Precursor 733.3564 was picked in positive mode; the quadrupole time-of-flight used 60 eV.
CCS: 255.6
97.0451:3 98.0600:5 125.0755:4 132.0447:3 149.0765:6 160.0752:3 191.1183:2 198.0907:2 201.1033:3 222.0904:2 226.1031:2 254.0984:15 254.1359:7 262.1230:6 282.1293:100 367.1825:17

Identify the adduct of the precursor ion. [2M+H]+
Formula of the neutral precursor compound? C22H23FN2O2
Major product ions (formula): 282.1293 C18H17FNO+; 262.1230 C18H16NO+; 160.0752 C10H10NO+; 149.0765 C10H10F+; 98.0600 C5H8NO+
Any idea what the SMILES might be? c1(NC(=O)C2(c3cccc(F)c3)CCC2)cccc(CN2CCCC2=O)c1
